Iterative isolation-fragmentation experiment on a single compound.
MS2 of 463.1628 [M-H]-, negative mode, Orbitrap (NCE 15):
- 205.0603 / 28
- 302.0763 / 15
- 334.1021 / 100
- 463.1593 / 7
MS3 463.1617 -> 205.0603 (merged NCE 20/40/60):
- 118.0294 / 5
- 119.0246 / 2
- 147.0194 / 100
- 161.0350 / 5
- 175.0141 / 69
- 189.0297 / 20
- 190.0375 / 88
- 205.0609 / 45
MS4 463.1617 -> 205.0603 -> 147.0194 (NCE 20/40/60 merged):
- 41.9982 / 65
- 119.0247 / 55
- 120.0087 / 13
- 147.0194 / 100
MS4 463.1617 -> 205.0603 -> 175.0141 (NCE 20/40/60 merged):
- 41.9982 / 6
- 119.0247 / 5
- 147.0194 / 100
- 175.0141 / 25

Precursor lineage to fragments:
C24H23N4O6- -(C14H14N2O3)-> C10H9N2O3- -(C3H6O)-> C7H3N2O2-
C24H23N4O6- -(C14H14N2O3)-> C10H9N2O3- -(C2H6)-> C8H3N2O3-
formula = C24H24N4O6
class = Organic acids and derivatives / Carboxylic acids and derivatives
smiles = COC(=O)C(Cc1c[nH]c2ccccc12)NC(=O)Cn1cnc2cc(OC)c(OC)cc2c1=O
